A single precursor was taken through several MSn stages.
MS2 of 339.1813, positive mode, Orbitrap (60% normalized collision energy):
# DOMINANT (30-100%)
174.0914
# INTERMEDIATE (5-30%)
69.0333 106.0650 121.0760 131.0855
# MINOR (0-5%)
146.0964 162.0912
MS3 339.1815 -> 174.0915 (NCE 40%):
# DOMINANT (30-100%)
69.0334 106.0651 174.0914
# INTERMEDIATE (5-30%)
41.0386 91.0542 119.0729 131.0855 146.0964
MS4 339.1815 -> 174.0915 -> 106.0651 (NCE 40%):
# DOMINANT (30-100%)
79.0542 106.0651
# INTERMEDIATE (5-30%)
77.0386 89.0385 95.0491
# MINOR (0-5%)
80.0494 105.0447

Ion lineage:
C19H23N4O2+ -(C8H11N3O)-> C11H12NO+ -(C4H4O)-> C7H8N+
adduct	[M+H]+
formula	C19H22N4O2
smiles	C1CCN(c2ccc(CNC(=O)C3CCn4cncc4C3)cc2)C1=O
